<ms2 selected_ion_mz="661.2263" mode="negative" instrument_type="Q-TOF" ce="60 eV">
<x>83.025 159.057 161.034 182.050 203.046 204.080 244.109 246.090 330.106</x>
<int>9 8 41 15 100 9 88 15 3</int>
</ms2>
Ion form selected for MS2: [2M-H]-
Which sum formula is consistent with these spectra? C16H17N3O5
Fragment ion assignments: 246.090 C12H12N3O3-, 244.109 C13H14N3O2-, 83.025 C3H3N2O-
Annotated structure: c1(C(=O)N2CCOC(CC(=O)O)C2)cccc(-c2noc(C)n2)c1
